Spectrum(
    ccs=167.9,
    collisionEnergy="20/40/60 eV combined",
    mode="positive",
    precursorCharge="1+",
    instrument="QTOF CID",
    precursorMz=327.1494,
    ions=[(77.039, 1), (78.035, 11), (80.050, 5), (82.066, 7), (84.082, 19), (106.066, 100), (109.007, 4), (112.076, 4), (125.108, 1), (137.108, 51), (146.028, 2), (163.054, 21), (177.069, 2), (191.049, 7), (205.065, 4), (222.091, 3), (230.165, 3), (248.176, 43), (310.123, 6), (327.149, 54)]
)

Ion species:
[M+H]+
Molecular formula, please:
C14H22N4O3S
Annotation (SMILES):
CC(c1ccccn1)N(C)C(=O)C1CCN(S(N)(=O)=O)CC1
